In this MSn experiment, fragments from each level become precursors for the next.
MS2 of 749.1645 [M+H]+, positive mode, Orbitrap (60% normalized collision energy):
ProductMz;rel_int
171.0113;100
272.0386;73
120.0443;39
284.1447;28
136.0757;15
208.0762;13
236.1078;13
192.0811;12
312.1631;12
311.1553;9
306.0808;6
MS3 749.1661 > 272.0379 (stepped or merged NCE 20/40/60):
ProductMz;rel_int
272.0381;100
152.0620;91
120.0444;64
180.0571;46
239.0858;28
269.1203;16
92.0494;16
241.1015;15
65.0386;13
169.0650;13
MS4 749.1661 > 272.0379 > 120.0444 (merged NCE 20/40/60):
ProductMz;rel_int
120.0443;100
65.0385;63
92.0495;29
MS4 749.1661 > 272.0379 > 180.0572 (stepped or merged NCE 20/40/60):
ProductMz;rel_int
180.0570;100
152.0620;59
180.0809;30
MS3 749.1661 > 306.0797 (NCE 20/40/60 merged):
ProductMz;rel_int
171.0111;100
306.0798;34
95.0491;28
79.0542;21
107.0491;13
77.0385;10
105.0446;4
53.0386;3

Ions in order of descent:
C37H37N2O9S3+ -(C23H27NO6S2)-> C14H10NO3S+
Formula	C37H36N2O9S3
Class	Benzenoids > Benzene and substituted derivatives > Phenylmethylamines
Smiles	c1(N(CC)Cc2cccc(S(=O)(=O)[O-])c2)ccc(C(=C2C=CC(=[N+](CC)Cc3cccc(S(=O)(=O)O)c3)C=C2)c2ccccc2S(=O)(=O)O)cc1
Name	Brillant blue
